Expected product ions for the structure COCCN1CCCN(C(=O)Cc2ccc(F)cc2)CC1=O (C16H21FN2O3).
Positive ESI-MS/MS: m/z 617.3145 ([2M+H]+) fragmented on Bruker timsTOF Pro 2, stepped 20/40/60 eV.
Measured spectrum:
'73.0472' '10', '145.1361' '8', '173.1302' '13' (C8H17N2O2+), '309.1604' '100' (C16H22FN2O3+)
